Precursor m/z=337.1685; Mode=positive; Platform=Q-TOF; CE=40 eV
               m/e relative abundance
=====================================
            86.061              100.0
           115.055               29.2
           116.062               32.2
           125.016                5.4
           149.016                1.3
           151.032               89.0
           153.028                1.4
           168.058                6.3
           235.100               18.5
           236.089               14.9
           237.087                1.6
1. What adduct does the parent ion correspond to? [M+H]+
2. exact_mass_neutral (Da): 336.1605
3. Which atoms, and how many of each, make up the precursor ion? C18H26ClN2O2+
4. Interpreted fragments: 151.032 C9H8Cl+; 116.062 C9H8+; 86.061 C4H8NO+
5. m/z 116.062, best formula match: C9H8+
6. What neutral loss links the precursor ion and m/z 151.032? C9H18N2O2
7. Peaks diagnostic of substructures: 125.016 = chlorobenzyl
8. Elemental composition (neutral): C18H25ClN2O2
9. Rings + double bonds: 7
10. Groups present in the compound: amide, benzene ring, aryl chloride
11. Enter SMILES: CC(C)(C)C(=O)NCCCC(=O)NC1CC1c1ccccc1Cl
